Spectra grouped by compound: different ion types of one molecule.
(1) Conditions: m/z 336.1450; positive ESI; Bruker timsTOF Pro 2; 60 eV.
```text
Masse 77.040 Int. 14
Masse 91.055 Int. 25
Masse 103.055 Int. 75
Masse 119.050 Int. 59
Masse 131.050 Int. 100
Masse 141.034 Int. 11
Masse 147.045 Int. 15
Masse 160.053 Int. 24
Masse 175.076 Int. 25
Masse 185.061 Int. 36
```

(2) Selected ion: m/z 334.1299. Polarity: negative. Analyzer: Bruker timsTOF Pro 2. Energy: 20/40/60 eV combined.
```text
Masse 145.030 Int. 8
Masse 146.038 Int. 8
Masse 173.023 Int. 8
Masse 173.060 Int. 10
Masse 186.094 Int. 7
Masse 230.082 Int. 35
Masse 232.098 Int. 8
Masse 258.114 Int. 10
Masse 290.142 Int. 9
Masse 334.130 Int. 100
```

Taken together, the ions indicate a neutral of 335.1377 from 336.1450 as [M+H]+, 335.1372 from 334.1299 as [M-H]-.
FORMULA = C17H21NO6
FRAGMENTS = from the [M+H]+ precursor, 185.061 C12H9O2+, 131.050 C9H7O+, 119.050 C8H7O+, 103.055 C8H7+, 91.055 C7H7+
SMILES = C(COC)N(CC(=O)O)C(=O)C1CC1c1ccc2c(c1)OCCO2
